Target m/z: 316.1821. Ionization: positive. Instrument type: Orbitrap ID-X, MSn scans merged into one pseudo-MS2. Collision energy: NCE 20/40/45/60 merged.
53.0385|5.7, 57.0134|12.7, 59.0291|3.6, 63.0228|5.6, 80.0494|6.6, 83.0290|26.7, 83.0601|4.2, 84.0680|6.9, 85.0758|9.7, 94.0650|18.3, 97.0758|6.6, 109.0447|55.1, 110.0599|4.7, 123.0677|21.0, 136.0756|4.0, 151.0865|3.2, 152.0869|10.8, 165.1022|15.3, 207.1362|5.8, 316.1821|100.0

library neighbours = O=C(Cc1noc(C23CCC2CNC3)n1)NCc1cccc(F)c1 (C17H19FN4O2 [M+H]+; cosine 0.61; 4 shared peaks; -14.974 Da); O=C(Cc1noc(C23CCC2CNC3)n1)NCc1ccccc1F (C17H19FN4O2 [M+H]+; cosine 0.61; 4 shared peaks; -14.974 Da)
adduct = [M+H]+
candidate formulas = C18H22FN3O (+0.4 ppm), C8H20F3N9O (+1.7 ppm), C15H23F2N3O2 (-3.2 ppm), C16H27FNO2P (-4.8 ppm); 10 CHNOPSFCl formulas within 5 ppm
formula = C18H22FN3O
diagnostic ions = 109.0447 = fluorobenzyl
rdbe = 9
groups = tertiary amine, benzene ring, pyridine, piperazine, aryl fluoride
smiles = c1(CN2CCN(Cc3ccn(C)c(=O)c3)CC2)cccc(F)c1
